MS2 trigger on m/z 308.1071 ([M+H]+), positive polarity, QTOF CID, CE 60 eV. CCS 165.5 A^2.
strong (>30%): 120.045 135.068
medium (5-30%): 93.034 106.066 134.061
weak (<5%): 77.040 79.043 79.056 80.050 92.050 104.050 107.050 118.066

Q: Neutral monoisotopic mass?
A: 307.0991
Q: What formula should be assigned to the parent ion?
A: C14H18N3O3S+
Q: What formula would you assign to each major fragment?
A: 135.068 C8H9NO+, 134.061 C8H8NO+, 120.045 C7H6NO+
Q: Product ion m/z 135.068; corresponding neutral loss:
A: C6H9N2O2S
Q: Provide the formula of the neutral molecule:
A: C14H17N3O3S
Q: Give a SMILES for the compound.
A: CC(C)n1cnc(S(=O)(=O)N2CCOc3ccccc32)c1
